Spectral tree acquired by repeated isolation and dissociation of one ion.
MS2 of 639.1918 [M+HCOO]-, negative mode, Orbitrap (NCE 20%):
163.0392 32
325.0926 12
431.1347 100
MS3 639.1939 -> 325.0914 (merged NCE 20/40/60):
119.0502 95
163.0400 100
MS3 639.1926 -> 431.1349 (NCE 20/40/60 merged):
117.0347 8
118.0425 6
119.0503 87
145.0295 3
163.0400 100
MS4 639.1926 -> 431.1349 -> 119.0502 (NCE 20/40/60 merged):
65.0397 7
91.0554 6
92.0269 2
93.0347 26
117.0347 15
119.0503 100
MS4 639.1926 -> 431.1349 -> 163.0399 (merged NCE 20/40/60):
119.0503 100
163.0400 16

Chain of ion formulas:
C29H35O16- -(C14H18O8)-> C15H17O8-
C29H35O16- -(C7H12O7)-> C22H23O9- -(C14H16O8)-> C8H7O-
C29H35O16- -(C7H12O7)-> C22H23O9- -(C13H16O6)-> C9H7O3-
What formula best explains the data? C28H34O14
What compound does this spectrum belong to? Shancigusin I
Predicted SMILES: O=C(C=Cc1ccc(OC2OC(CO)C(O)C(O)C2O)cc1)OCc1ccc(OC2OC(CO)C(O)C(O)C2O)cc1
